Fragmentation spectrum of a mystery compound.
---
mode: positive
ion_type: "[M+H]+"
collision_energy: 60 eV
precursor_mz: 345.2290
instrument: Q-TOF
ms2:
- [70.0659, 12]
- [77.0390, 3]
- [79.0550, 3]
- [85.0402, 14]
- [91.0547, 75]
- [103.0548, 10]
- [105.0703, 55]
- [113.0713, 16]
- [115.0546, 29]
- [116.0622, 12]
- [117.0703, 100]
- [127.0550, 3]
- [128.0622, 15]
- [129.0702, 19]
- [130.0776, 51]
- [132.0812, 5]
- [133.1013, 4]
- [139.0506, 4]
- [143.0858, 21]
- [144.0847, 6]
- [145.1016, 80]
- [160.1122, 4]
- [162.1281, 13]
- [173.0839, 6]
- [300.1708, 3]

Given [M+H]+, one obtains M = 345.2290 - 1.0073 = 344.2217 Da.
Within 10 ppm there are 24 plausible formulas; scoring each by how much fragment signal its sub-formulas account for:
C19H28N4O2 +1.4 ppm, 99%
C12H25FN10O +5.9 ppm, 85%
C15H24N10 +9.2 ppm, 91%
m/z 139.0506 -> C6H7N2O2+ (from C19H28N4O2); no match within C15H24N10.
Fragment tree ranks C19H28N4O2 first (+1.4 ppm, RDBE 8).
Fragment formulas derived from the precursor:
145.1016 C11H13+, loss of C8H16N4O2
130.0776 C10H10+, loss of C9H19N4O2
117.0703 C9H9+, loss of C10H20N4O2
105.0703 C8H9+, loss of C11H20N4O2
91.0547 C7H7+, loss of C12H22N4O2; benzyl/tropylium
Bond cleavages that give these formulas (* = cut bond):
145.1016 *Cc1ccccc1C(C)(C)C*
117.0703 *c1ccccc1C(*)(C)C
91.0547 *Cc1ccccc1*
Candidate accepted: c1ccc2c(c1)C(C)(C)CN(C(=O)NC1CCN(C(=O)NCC)C1)C2, C19H28N4O2.
